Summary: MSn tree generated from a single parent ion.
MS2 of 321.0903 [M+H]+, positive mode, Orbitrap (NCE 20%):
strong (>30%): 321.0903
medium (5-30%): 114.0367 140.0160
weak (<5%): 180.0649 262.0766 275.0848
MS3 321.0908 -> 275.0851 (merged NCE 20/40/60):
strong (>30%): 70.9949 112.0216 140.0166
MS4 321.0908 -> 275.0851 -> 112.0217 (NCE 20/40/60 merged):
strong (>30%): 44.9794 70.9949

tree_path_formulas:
C15H17N2O4S+ -(CH2O2)-> C14H15N2O2S+ -(C9H9NO2)-> C5H6NS+
Candidate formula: C15H16N2O4S
Proposed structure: Cc1nc(C)c(C(=O)Nc2ccc(OCC(=O)O)cc2C)s1
